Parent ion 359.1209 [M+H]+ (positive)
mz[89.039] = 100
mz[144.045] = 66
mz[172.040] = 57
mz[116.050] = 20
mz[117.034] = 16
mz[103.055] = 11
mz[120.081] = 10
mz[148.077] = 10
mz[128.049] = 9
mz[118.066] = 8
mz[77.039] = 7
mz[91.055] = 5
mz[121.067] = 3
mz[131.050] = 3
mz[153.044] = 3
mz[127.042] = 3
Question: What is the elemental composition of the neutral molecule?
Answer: C19H16F2N2O3
Question: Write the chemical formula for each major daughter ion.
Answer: 128.049 C9H6N+; 89.039 C7H5+; 77.039 C6H5+
Question: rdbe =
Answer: 12
Question: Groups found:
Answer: amide; benzene ring; pyridine
Question: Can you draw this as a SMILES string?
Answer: O=C(NCCc1ccccc1OC(F)F)c1c[nH]c(=O)c2ccccc12
Question: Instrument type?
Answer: Bruker timsTOF Pro 2
Question: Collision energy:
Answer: 60 eV
Question: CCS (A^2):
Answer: 178.9
